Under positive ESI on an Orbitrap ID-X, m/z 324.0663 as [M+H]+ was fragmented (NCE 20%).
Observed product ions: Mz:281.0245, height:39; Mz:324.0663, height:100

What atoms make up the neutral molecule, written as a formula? C15H15Cl2N3O. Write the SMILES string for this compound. Cc1cnc(C(=CN(C)C)C(=O)c2ccc(Cl)cc2Cl)[nH]1.
